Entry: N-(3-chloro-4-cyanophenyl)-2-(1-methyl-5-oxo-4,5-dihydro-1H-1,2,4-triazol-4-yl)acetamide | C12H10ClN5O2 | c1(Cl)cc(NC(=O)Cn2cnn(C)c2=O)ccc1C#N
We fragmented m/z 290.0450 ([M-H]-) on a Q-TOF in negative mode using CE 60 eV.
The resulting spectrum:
   Product m/z  Abundance [%]          label
        88.019             11         C6H2N-
        98.036             10       C3H4N3O-
       113.015              3         C7HN2-
       115.031            100        C7H3N2-
       140.025              4
       151.007             34      C7H4ClN2-
CCS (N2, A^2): 165.2
